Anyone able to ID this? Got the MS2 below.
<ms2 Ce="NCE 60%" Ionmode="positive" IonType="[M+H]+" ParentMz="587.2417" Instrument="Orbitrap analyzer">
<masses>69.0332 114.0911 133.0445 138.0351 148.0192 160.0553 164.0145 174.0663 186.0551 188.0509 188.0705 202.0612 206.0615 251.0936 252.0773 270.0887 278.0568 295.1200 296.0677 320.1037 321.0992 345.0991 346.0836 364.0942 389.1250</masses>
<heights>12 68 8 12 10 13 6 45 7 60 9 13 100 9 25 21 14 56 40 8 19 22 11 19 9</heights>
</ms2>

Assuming [M+H]+, subtracting the adduct gives 587.2417 - 1.0073 = 586.2344 Da for the neutral.
5 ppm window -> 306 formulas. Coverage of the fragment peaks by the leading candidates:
C31H37ClF2N4OS -0.1 ppm, 100%
C30H37F2N4O2PS +0.2 ppm, 97%
C31H31FN6O5 +0.7 ppm, 100%
Result: C31H31FN6O5 (+0.7 ppm, RDBE 19). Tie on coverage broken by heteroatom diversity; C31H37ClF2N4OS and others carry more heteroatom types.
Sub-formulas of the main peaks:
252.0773 C14H10N3O2+, loss of C17H22FN3O3
206.0615 C11H9FNO2+, loss of C20H23N5O3
202.0612 C10H8N3O2+, loss of C21H24FN3O3
188.0509 C11H7FNO+, loss of C20H25N5O4
174.0663 C9H8N3O+, loss of C22H24FN3O4
160.0553 C10H7FN+, loss of C21H25N5O5
138.0351 C7H5FNO+, loss of C24H27N5O4
114.0911 C6H12NO+, loss of C25H20FN5O4
69.0332 C4H5O+, loss of C27H27FN6O4
Suggested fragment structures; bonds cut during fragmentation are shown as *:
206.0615 *C(=O)C1(C(=O)Nc2ccc(F)cc2)CC1
202.0612 *CCNC(=O)c1cc2c(O*)ccnc2[nH]1
174.0663 *CNC(=O)c1cc2c(*)ccnc2[nH]1
138.0351 *C(=O)Nc1ccc(F)cc1
Identity: Tyrosine kinase inhibitor, C31H31FN6O5, structure O=C(NCCN1CCOCC1)c1cc2c(Oc3ccc(NC(=O)C4(C(=O)Nc5ccc(F)cc5)CC4)cc3)ccnc2[nH]1.
